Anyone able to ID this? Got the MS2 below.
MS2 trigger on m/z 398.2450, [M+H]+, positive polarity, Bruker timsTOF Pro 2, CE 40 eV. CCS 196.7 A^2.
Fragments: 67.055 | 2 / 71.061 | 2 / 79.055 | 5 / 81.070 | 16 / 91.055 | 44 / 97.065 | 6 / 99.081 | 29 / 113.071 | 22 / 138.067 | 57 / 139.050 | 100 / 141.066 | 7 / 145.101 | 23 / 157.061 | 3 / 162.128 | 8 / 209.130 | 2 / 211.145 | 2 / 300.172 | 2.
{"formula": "C23H31N3O3", "smiles": "Cc1nn(C)c(OCC2CCCCO2)c1C(=O)NCC1CC(c2ccccc2)C1", "name": "1,3-dimethyl-5-[(oxan-2-yl)methoxy]-N-[(3-phenylcyclobutyl)methyl]-1H-pyrazole-4-carboxamide"}
